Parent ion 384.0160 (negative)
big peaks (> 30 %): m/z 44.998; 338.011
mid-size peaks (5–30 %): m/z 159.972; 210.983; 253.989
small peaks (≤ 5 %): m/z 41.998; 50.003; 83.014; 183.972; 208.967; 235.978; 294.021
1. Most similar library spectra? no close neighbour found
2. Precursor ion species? [M+HCOO]-
3. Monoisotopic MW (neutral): 339.0177
4. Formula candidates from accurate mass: C14H11Cl2N3O3 (+0.1 ppm), C11H14ClNO7S (-0.5 ppm), C8H16F2NO5PS2 (+0.7 ppm), C11H10N5O4PS (-3.9 ppm), C8H5F4N7O2S (+4.8 ppm); 56 CHNOPSFCl formulas within 5 ppm
5. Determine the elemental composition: C14H11Cl2N3O3
6. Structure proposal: c1nc(C(=O)NC2COC(=O)C2)cn1-c1ccc(Cl)c(Cl)c1
7. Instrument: Orbitrap ID-X
8. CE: stepped or merged NCE 15/20/60
